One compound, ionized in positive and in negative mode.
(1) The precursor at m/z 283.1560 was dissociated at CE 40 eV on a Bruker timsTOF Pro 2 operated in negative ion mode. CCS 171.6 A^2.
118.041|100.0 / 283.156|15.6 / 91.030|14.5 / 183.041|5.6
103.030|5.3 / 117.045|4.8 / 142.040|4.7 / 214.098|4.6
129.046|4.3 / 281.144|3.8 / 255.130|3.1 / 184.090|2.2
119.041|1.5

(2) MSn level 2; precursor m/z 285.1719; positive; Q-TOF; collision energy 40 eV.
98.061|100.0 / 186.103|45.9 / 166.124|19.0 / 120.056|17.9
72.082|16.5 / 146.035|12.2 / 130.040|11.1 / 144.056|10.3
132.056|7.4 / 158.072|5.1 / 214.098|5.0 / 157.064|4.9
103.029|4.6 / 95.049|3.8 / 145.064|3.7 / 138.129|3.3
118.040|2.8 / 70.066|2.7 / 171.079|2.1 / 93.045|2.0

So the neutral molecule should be 284.1633 from 283.1560 as [M-H]-; 284.1646 from 285.1719 as [M+H]+.
FORMULA: C16H20N4O
FRAGMENTS: from the [M+H]+ precursor, 186.103 C11H12N3+, 166.124 C10H16NO+, 120.056 C6H6N3+, 98.061 C5H8NO+, 72.082 C4H10N+
NAME: 5-{[(1S,3R)-3-(pyrrolidine-1-carbonyl)cyclopentyl]amino}pyridine-2-carbonitrile
SMILES: C(#N)c1ccc(NC2CCC(C(=O)N3CCCC3)C2)cn1
